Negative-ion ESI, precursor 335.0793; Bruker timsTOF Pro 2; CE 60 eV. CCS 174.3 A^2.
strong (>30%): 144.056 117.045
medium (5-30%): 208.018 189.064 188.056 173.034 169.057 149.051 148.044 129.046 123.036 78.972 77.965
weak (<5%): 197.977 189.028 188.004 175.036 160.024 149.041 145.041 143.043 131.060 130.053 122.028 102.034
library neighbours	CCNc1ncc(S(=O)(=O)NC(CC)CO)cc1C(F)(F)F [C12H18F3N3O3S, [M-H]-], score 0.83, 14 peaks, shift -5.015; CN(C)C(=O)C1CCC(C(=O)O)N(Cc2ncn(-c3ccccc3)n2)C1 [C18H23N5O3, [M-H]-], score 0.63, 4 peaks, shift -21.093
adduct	[M-H]-
neutral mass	336.0868
formula	C12H15F3N4O2S
smiles	CCNc1ncc(S(=O)(=O)NCC(C)C#N)cc1C(F)(F)F
name	N-(2-cyano-2-methylethyl)-6-(ethylamino)-5-(trifluoromethyl)pyridine-3-sulfonamide
